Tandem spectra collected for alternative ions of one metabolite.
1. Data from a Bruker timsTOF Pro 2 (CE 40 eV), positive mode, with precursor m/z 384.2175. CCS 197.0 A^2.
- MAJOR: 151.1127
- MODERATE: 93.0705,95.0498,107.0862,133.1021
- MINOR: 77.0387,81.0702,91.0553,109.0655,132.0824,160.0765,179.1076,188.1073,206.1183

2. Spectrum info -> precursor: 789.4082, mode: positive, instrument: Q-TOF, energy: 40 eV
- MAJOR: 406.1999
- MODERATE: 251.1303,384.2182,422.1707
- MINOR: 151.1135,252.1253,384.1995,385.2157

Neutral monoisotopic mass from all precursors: 383.2102 from 384.2175 as [M+H]+, 383.2095 from 789.4082 as [2M+Na]+.
- Which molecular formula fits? C23H29NO4
- What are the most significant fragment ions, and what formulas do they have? from the [M+H]+ precursor, 151.1127 C10H15O+, 133.1021 C10H13+, 107.0862 C8H11+, 95.0498 C6H7O+, 93.0705 C7H9+
- Name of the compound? 1-oxo-1-(1,2,3,4-tetrahydroquinolin-1-yl)propan-2-yl 3-hydroxyadamantane-1-carboxylate
- Structure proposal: CC(OC(=O)C12CC3CC(CC(O)(C3)C1)C2)C(=O)N1CCCc2ccccc21
